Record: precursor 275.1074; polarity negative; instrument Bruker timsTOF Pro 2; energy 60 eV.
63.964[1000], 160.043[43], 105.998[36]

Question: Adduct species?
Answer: [M-H]-
Question: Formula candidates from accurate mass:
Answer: C11H20N2O4S (+1.1 ppm), C14H19F3S (-4.6 ppm), C13H21ClO4 (+6.7 ppm), C11H17FN2O5 (+9.2 ppm), C9H19F3N2O2S (+9.9 ppm); 28 CHNOPSFCl formulas within 10 ppm
Question: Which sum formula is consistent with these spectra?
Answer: C11H20N2O4S
Question: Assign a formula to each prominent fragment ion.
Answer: 160.043 C6H10NO2S-; 63.964 O2S-
Question: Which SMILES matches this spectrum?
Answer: CC(C)N(CC(=O)O)S(=O)(=O)N1CC2CCC1C2
